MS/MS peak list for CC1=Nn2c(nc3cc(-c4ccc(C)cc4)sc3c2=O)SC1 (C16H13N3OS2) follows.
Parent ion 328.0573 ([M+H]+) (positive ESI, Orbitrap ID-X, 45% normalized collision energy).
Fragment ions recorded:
m=176.1181 h=6
m=200.0526 h=4
m=228.0479 h=100
m=241.0433 h=15 (C13H9N2OS+)
m=258.0038 h=6 (C13H8NOS2+)
